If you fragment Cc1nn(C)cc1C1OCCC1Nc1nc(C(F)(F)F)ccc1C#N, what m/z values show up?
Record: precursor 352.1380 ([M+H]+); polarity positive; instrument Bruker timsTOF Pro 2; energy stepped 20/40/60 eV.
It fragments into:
97.0768 (5); 109.0766 (8); 153.0264 (16); 180.0373 (32);
200.0437 (44); 208.0324 (6); 226.0595 (9); 228.0387 (13);
238.0595 (12); 256.0700 (30); 334.1286 (6); 352.1394 (100)
Ion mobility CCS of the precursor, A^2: 176.0
